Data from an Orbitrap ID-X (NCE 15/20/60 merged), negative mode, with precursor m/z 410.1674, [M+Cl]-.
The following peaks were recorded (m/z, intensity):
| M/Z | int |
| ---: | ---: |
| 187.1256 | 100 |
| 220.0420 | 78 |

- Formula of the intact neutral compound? C20H29N3O2S
- Identified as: 2-[3-butyl-2-(butylimino)-4-oxo-1,3-thiazolidin-5-yl]-N-(3-methylphenyl)acetamide
- Putative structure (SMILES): Cc1cccc(NC(=O)CC2SC(=NCCCC)N(CCCC)C2=O)c1
